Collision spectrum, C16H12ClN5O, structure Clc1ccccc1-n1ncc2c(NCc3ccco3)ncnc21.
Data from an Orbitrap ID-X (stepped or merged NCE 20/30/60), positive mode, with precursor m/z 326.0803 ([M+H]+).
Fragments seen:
strong (>30%): 81.033 326.080
medium (5-30%): 53.038 258.054
